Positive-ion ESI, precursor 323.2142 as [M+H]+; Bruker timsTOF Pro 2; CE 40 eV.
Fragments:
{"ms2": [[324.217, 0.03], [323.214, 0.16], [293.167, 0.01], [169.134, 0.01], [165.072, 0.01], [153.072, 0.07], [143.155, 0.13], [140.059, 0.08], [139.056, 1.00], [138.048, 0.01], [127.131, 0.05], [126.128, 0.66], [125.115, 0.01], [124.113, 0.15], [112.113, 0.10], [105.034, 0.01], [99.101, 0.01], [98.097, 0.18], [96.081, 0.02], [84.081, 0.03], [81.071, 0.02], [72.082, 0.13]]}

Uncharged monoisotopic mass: 322.2057
Fragment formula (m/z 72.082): C4H10N+
Empirical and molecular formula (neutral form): C18H27FN2O2
Identify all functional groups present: amide, methoxy, tertiary amine, benzene ring, piperidine, aryl fluoride
Which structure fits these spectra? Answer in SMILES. COc1ccc(CCC(=O)NCC2CCCN(CC)C2)cc1F
